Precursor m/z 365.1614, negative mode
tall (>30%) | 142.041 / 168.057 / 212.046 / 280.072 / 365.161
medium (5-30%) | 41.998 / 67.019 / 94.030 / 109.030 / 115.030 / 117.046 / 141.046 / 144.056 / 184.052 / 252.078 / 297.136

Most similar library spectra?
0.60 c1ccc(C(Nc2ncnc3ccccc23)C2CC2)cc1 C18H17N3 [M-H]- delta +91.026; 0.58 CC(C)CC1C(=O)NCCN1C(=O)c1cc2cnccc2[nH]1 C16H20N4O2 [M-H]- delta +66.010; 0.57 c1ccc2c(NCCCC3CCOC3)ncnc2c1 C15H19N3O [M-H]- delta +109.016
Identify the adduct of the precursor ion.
[M-H]-
Which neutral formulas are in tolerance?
C12H23F5N4O3 (-1.0 ppm), C20H22N4O3 (-1.4 ppm), C11H24FN8O3P (-1.7 ppm), C13H22N10OS (-3.3 ppm); 32 CHNOPSFCl formulas within 5 ppm
Composition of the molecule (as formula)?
C20H22N4O3
Which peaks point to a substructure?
41.998 = cyanate
RDBE:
12
Assigned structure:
O=C(NCc1nc2ccccc2n1CC(=O)N1CCCCC1)c1ccco1
Instrument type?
Orbitrap ID-X, MSn scans merged into one pseudo-MS2
Which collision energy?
merged NCE 20/30/40/60
